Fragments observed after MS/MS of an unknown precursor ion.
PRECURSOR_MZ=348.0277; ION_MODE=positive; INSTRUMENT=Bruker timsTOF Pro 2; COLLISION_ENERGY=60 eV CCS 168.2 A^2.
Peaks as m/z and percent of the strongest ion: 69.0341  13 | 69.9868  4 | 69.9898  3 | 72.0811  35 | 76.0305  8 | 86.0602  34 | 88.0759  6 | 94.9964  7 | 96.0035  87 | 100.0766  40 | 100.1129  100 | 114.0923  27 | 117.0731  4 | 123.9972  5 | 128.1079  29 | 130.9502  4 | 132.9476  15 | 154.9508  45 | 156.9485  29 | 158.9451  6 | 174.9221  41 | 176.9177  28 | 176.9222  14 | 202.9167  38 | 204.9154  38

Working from [M+H]+: M = 348.0277 - 1.0073 = 347.0204 Da.
Elemental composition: C13H18BrNO3S, +3.9 ppm, RDBE 5.
Can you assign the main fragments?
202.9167 C6H4BrOS+, loss of C7H15NO2
174.9221 C5H4BrS+, loss of C8H15NO3
154.9508 C6H4Br+, loss of C7H15NO3S
100.1129 C6H14N+, loss of C7H5BrO3S
100.0766 C5H10NO+, loss of C8H9BrO2S
96.0035 C5H4S+, loss of C8H15BrNO3
72.0811 C4H10N+, loss of C9H9BrO3S
Each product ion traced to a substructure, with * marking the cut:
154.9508 *c1ccc(Br)cc1
100.0766 *CNC(=O)C(*)(C)C
The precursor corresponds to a C13H18BrNO3S species with structure CCCNC(=O)C(C)(C)S(=O)(=O)c1ccc(Br)cc1.
